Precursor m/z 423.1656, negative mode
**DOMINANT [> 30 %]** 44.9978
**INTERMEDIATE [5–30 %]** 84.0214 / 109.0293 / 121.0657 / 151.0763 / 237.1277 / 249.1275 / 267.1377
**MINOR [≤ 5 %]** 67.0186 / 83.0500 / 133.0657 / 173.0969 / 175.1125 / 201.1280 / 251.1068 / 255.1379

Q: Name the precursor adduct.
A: [M+HCOO]-
Q: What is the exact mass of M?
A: 378.1679
Q: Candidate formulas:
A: C18H28F2O4S (-0.6 ppm), C20H26O7 (-1.2 ppm), C17H18N10O (+2.4 ppm), C19H24F2N4S (-4.2 ppm); 44 CHNOPSFCl formulas within 5 ppm
Q: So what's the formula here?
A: C20H26O7
Q: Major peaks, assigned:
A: 267.1377 C18H19O2-, 173.0969 C12H13O-, 151.0763 C9H11O2-, 133.0657 C9H9O-, 121.0657 C8H9O-, 109.0293 C6H5O2-, 84.0214 C4H4O2-, 44.9978 CHO2-
Q: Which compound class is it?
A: Organoheterocyclic compounds > Lactones > Gamma butyrolactones
Q: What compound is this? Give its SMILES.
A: c1cc(C2CC3(C(=O)O2)C(C)CC2OCC4(O)CCC(O)C3C24CO)co1
Q: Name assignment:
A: challenge-201
Q: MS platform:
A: Orbitrap ID-X
Q: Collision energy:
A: 60% (normalized)
